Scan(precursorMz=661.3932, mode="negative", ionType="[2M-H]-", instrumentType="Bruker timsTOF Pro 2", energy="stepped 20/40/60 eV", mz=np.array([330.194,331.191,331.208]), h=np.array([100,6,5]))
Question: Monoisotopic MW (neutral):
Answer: 331.2008
Question: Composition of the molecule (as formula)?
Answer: C17H25N5O2
Question: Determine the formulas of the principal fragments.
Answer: 330.194 C17H24N5O2-
